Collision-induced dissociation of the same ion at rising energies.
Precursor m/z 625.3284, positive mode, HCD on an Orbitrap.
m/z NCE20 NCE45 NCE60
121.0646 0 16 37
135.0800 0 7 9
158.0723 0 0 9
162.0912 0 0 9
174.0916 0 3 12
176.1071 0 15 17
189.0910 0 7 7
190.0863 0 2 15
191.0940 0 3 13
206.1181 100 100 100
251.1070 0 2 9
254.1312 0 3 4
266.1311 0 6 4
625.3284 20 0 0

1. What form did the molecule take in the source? [M+H]+
2. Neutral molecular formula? C38H44N2O6
3. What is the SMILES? COc1ccc(CC2c3cc(Oc4cc(CC5c6cc(OC)c(OC)cc6CCN5C)ccc4O)c(OC)cc3CCN2C)cc1
4. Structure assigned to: Neferine
5. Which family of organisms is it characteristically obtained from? Nelumbonaceae
